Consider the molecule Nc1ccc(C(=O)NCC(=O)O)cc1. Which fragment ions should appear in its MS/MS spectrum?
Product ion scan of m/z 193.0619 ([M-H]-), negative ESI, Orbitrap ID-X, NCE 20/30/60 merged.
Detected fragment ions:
# m/z;abundance;ion
92.0500;55;C6H6N-
147.0557;3;C8H7N2O-
149.0714;100;C8H9N2O-
193.0612;96;C9H9N2O3-
